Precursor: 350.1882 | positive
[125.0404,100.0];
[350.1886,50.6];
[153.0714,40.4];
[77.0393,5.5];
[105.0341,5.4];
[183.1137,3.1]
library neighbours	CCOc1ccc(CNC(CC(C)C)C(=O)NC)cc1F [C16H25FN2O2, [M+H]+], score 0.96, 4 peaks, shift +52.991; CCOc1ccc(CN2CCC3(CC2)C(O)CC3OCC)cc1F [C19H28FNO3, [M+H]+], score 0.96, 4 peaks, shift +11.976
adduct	[M+H]+
candidate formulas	C18H24FN3O3 (+2.2 ppm), C14H23N9S (+3.5 ppm), C11H27N9S2 (-6.2 ppm), C11H21F2N9O2 (+6.6 ppm), C15H25F6NO (-8.9 ppm); 39 CHNOPSFCl formulas within 10 ppm
formula	C18H24FN3O3
fragments	153.0714 C9H10FO+, 125.0404 C7H6FO+
smiles	c1(F)cc(CN2CC(N3CC(C(=O)NC)CC3=O)C2)ccc1OCC
name	1-{1-[(4-ethoxy-3-fluorophenyl)methyl]azetidin-3-yl}-N-methyl-5-oxopyrrolidine-3-carboxamide
instrument	Bruker timsTOF Pro 2
collision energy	stepped 20/40/60 eV
ccs	188.1
